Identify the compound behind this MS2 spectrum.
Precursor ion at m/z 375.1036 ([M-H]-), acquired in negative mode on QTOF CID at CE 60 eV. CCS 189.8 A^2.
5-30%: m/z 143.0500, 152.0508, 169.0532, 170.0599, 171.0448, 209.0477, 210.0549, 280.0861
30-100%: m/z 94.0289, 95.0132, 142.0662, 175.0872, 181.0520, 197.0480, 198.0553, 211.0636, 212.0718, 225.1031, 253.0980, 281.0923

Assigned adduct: [M-H]-. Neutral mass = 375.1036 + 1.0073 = 376.1109 Da.
The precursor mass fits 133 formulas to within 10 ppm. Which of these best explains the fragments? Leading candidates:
C18H18ClFN4O2 +1.7 ppm, 100%
C17H18FN4O3P +2.2 ppm, 100%
C16H17FN6O2S -2.4 ppm, 100%
C18H20N2O5S +4.2 ppm, 100%
Equal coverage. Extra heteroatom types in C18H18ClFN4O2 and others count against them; C18H20N2O5S stands (+4.2 ppm, RDBE 10).
Fragment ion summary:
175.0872 C10H11N2O-, loss of C8H8O4S
143.0500 C10H7O-, loss of C8H12N2O4S
142.0662 C10H8N-, loss of C8H11NO5S
Verdict: COc1ccc(S(=O)(=O)Nc2cccc(C(=O)NC3CC3)c2)cc1OC (formula C18H20N2O5S).
